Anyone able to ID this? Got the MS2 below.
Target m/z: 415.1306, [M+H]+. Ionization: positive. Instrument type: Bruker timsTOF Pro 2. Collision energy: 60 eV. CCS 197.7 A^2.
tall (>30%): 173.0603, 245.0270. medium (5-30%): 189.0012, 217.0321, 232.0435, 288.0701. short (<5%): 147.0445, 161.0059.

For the [M+H]+ case the neutral comes to 415.1306 - 1.0073 = 414.1233 Da.
Elemental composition C19H21F3N2O3S (+2.0 ppm, RDBE 9), picked from 214 formulas within 10 ppm.
Main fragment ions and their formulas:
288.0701 C15H14NO3S+, loss of C4H8F3N
245.0270 C13H9O3S+, loss of C6H13F3N2
217.0321 C12H9O2S+, loss of C7H13F3N2O
The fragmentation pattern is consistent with CCN(CCNC(=O)c1ccc(-c2ccc3c(c2)OCCO3)s1)CC(F)(F)F, formula C19H21F3N2O3S.
